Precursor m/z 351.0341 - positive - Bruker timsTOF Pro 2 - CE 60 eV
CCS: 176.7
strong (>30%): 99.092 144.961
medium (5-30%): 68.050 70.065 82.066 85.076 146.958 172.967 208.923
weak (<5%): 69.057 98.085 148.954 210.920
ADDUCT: [M+H]+
FORMULA: C13H16Cl2N2O3S
GROUPS: amide, sulfonamide, benzene ring, aryl chloride
SMILES: CC(=O)N1CCCN(S(=O)(=O)c2cc(Cl)cc(Cl)c2)CC1
